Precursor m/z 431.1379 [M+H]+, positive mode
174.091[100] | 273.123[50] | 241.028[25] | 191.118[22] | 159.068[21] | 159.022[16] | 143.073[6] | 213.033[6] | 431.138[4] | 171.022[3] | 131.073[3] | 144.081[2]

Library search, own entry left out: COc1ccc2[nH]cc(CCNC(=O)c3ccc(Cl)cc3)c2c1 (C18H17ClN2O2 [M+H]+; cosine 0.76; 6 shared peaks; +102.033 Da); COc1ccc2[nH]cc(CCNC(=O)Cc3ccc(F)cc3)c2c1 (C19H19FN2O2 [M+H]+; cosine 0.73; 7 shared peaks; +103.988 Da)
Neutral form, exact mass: 430.1311
Based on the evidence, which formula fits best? C20H22N4O5S
Annotated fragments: 241.028 C9H9N2O4S+; 191.118 C11H15N2O+; 174.091 C11H12NO+; 159.068 C10H9NO+; 143.073 C10H9N+
Best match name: EiM08-26631
Annotated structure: COc1ccc2[nH]cc(CCNC(=O)c3sc(NC(=O)CCC(=O)O)nc3C)c2c1
Instrument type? Orbitrap ID-X
Collision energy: NCE 15/20/60 merged
